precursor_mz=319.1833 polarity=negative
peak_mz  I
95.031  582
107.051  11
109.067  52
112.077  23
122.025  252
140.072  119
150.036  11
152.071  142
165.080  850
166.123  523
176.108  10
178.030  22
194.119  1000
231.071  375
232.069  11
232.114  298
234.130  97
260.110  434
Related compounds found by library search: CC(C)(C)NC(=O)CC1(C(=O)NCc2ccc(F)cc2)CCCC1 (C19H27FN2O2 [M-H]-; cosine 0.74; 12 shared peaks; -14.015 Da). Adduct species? [M-H]-. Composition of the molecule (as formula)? C18H25FN2O2. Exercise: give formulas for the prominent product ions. 260.110 C15H15FNO2-; 194.119 C11H16NO2-; 166.123 C10H16NO-; 165.080 C9H11NO2-; 95.031 C6H4F-. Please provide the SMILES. Fc1ccc(CNC(=O)C2(CC(=O)NC(C)C)CCCC2)cc1. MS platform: Bruker timsTOF Pro 2. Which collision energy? 40 eV. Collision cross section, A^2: 178.4.
